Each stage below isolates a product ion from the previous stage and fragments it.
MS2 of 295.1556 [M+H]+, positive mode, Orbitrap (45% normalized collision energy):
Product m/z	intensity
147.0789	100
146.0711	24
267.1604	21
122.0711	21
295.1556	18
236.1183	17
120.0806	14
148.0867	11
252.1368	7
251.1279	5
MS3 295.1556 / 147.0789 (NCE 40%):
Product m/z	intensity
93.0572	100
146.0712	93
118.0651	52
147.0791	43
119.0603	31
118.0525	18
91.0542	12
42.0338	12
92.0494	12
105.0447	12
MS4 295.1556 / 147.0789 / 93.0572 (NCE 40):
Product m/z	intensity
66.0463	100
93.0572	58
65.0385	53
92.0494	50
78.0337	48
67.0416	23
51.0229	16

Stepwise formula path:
C17H19N4O+, minus C9H10NO gives C8H9N3+, minus C2H2N2 gives C6H7N+
formula: C17H18N4O
smiles: Cc1cccc(N(C)C(=O)c2cc(C)nc3n[nH]c(C)c23)c1
